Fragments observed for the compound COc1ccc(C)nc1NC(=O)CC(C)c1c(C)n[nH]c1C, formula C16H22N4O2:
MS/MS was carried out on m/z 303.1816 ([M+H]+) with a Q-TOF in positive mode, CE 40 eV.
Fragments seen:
Product m/z | 92.0504 | 122.0612 | 123.0924 | 124.0639 | 139.0873 | 163.0878 | 181.0982
Abund | 4 | 3 | 100 | 18 | 45 | 5 | 7
label | C6H6N+ | C7H8NO+ | C7H11N2+ | C6H8N2O+ | C7H11N2O+ | C9H11N2O+ | C9H13N2O2+
Collision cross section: 167.4
